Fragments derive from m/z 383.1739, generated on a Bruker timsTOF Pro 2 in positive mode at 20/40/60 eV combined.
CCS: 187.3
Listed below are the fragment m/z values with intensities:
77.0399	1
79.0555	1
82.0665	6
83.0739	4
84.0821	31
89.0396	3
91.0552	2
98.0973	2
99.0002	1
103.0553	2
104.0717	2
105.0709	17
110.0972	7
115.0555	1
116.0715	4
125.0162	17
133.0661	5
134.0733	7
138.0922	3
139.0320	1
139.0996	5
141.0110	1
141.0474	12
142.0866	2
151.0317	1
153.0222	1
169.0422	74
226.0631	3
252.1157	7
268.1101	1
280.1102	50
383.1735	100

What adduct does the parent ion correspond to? [M+H]+. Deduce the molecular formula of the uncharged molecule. C19H27ClN2O4. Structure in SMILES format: CCN(CC(=O)O)C1CCN(C(=O)C(C)Oc2cc(C)ccc2Cl)CC1.
